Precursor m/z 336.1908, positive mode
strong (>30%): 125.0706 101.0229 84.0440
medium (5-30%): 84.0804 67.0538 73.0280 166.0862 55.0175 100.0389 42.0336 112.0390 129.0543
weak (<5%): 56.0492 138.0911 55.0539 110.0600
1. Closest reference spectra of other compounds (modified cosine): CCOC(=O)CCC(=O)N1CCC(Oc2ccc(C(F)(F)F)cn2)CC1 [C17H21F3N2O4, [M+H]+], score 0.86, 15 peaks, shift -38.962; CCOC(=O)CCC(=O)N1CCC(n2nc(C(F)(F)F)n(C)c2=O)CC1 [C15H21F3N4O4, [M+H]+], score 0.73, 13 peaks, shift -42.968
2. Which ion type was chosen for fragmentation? [M+H]+
3. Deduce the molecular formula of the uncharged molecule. C17H25N3O4
4. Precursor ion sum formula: C17H26N3O4+
5. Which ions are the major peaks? 125.0706 C6H9N2O+, 101.0229 C4H5O3+, 84.0804 C5H10N+, 84.0440 C4H6NO+, 67.0538 C5H7+
6. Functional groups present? ester, amide, piperidine, pyrimidine
7. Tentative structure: CCOC(=O)CCC(=O)N1CCC(Oc2cc(C)nc(C)n2)CC1
8. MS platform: Orbitrap ID-X
9. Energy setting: 60% (normalized)
